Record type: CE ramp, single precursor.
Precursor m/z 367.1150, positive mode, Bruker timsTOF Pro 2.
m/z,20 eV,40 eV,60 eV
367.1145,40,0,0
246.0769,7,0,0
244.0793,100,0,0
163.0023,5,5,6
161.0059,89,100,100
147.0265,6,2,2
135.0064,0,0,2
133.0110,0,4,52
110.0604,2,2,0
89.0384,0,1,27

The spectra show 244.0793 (C14H14NOS+) as the strongest signal at low energy, with 161.0059 (C9H5OS+) taking its place at high energy.
{"adduct": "[M+H]+", "formula": "C17H22N2O3S2", "smiles": "CCN(C1CCN(C(=O)c2cc3ccccc3s2)CC1)S(C)(=O)=O"}
